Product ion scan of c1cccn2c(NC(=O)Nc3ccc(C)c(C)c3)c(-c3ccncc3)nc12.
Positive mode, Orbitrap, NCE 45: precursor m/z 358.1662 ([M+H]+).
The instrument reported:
122.0965:54[C8H12N+] 184.0873:35 209.0826:48[C12H9N4+] 211.0982:107[C12H11N4+] 237.0774:999[C13H9N4O+]
